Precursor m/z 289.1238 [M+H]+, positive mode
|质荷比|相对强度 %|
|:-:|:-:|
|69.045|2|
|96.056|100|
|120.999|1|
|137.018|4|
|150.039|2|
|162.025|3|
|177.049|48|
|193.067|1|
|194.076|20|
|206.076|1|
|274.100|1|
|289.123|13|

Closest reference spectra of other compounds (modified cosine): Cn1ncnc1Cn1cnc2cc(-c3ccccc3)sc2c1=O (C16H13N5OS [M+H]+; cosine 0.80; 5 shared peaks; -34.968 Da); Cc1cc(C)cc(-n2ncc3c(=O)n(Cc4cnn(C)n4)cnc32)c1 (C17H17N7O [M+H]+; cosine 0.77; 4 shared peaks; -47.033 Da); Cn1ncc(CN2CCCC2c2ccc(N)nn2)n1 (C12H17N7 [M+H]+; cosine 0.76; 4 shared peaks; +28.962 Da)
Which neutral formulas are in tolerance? C13H16N6S (+2.8 ppm), C15H14F2N4 (-7.4 ppm), C10H22FO6P (+9.4 ppm); 35 CHNOPSFCl formulas within 10 ppm
Determine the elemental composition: C13H16N6S
Which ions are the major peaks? 194.076 C9H12N3S+, 177.049 C9H9N2S+, 162.025 C8H6N2S+, 96.056 C4H6N3+
Note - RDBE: 9
Connectivity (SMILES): CCc1cc2c(NCc3cnn(C)n3)nc(C)nc2s1
MS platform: Bruker timsTOF Pro 2
CE: 40 eV
Collision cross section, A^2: 170.1
